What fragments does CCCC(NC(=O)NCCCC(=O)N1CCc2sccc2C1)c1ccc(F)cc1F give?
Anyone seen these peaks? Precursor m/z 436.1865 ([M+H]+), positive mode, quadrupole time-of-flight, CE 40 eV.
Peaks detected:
strong (>30%): 127.036 [C7H5F2+] 140.054 208.080
medium (5-30%): 86.060 [C4H8NO+] 98.060 [C5H8NO+] 112.039 [C5H6NO2+] 123.027 [C7H7S+] 166.033 169.083 [C10H11F2+] 210.077 251.085
weak (<5%): 111.026 [C6H7S+] 207.096
